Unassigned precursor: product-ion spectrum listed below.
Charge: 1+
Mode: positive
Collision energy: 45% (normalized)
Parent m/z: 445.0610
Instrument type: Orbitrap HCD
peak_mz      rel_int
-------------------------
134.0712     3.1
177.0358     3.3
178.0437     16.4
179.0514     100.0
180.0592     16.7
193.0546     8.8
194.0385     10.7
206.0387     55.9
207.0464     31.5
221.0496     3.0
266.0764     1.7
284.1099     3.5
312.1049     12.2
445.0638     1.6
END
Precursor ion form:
[M+H]+
What's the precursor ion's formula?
C17H16F3N4O3S2+
What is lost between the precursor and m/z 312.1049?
CF3O2S
Molecular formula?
C17H15F3N4O3S2
Groups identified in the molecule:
amide, aniline nitrogen, benzene ring, thiophene, trifluoromethyl
Write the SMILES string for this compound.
Cc1nnc2sc(C(=O)NCc3ccc(S(=O)(=O)C(F)(F)F)cc3)c(N)c2c1C
